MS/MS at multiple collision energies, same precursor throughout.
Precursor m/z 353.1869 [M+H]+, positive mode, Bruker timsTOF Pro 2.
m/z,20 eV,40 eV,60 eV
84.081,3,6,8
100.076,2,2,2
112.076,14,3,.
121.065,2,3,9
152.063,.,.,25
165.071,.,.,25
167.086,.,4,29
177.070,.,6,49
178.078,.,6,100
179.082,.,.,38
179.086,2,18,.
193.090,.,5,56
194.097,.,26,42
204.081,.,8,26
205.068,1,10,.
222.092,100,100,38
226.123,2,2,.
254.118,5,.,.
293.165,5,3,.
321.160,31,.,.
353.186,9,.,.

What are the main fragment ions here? 321.160 C20H21N2O2+; 222.092 C15H12NO+; 204.081 C15H10N+; 194.097 C14H12N+; 193.090 C14H11N+; 112.076 C6H10NO+. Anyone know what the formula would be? C21H24N2O3. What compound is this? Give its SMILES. COC(C(=O)Nc1cccc(CN2CCCCC2=O)c1)c1ccccc1.
